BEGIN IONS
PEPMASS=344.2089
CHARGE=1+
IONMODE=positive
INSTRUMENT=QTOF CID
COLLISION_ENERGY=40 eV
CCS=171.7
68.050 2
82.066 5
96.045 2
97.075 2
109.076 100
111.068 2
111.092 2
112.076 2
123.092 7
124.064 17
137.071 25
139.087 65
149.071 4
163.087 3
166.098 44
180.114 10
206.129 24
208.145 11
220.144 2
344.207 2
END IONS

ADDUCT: [M+H]+
FORMULA: C18H25N5O2
SMILES: C1CC(Oc2cccnc2N(C)C)CN1C(=O)Cn1nc(C)cc1C
